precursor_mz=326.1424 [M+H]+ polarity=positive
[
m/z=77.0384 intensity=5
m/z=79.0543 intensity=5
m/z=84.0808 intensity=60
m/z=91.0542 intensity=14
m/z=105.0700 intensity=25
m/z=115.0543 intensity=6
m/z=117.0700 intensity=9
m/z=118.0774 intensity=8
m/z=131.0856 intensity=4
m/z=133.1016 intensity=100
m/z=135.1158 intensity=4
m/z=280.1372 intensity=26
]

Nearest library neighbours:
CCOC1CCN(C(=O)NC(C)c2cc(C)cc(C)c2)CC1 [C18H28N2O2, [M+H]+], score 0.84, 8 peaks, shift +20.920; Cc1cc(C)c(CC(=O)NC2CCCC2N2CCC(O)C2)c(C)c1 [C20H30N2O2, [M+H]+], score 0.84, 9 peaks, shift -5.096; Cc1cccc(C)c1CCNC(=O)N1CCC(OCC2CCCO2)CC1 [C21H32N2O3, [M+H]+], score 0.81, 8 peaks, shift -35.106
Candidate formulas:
C16H23NO4S (+1.1 ppm), C13H24FNO5S (-2.5 ppm), C18H25Cl2N (-3.9 ppm), C20H15N5 (+7.3 ppm); 37 CHNOPSFCl formulas within 10 ppm
Composition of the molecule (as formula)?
C16H23NO4S
Formula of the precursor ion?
C16H24NO4S+
Which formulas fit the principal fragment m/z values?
280.1372 C15H22NO2S+; 133.1016 C10H13+; 118.0774 C9H10+; 117.0700 C9H9+; 84.0808 C5H10N+
From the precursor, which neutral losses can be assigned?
CH2O2 (formic acid (or H2O + CO)) to 280.1372
List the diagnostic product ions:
84.0808 = tetrahydropyridinium (piperidine type), 77.0384 = phenyl
Compound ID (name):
1-(2,3,5,6-tetramethylbenzenesulfonyl)piperidine-2-carboxylic acid
Deduced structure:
Cc1cc(C)c(C)c(S(=O)(=O)N2CCCCC2C(=O)O)c1C
Instrument:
Bruker timsTOF Pro 2
CE:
20/40/60 eV combined
CCS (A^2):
167.4
